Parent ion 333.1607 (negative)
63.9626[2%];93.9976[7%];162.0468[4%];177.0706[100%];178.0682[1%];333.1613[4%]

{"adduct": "[M-H]-", "formula": "C13H26N4O4S", "precursor_ion": "C13H25N4O4S-", "smiles": "CS(=O)(=O)NC1CCCN(C(=O)NCCN2CCOCC2)C1", "name": "3-methanesulfonamido-N-[2-(morpholin-4-yl)ethyl]piperidine-1-carboxamide", "instrument": "Bruker timsTOF Pro 2", "collision_energy": "20/40/60 eV combined", "ccs": "175.2"}
